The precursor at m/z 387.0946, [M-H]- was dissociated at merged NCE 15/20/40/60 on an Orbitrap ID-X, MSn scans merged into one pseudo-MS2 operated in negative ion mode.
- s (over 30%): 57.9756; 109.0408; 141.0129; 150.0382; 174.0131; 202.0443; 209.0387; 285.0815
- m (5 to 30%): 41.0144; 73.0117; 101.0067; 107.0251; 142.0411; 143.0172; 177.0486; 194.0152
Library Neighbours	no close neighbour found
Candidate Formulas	C18H20N4O2S2 (-2.3 ppm), C16H11F3N8O (+2.8 ppm), C25H18ClFO (-2.9 ppm), C19H26Cl2O2S (-3.0 ppm), C11H17F4N6O3P (-4.4 ppm); 82 CHNOPSFCl formulas within 5 ppm
Formula	C18H20N4O2S2
Fragments	209.0387 C9H9N2O2S-; 150.0382 C8H8NS-; 109.0408 C5H5N2O-
Smiles	CCC(Sc1nc(=O)cc(C)[nH]1)C(=O)Nc1sc2c(c1C#N)CCCC2
